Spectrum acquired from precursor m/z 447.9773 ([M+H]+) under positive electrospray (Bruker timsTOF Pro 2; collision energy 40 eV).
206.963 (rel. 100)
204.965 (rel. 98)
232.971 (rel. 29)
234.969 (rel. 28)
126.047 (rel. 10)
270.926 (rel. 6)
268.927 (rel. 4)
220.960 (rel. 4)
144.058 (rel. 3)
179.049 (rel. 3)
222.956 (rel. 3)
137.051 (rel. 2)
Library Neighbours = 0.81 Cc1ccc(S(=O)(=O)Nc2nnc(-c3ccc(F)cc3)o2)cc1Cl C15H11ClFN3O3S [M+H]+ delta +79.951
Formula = C18H11BrFN3O3S
Fragments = 268.927 C10H6BrO2S+
Smiles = O=S(=O)(Nc1nnc(-c2ccc(F)cc2)o1)c1ccc2cc(Br)ccc2c1
